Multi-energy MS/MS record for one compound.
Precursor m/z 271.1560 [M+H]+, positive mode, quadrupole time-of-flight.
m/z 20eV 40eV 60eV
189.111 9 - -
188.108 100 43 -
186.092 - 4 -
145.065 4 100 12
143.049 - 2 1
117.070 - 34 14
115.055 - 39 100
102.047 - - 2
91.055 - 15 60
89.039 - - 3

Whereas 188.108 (C12H14NO+) is the most intense fragment under gentle conditions, 115.055 (C9H7+) prevails under harsh ones.
FRAGMENTS	188.108 C12H14NO+, 145.065 C10H9O+, 117.070 C9H9+, 115.055 C9H7+, 91.055 C7H7+
FORMULA	C15H18N4O
SMILES	Cc1nncn1CCNC(=O)c1cccc(C2CC2)c1
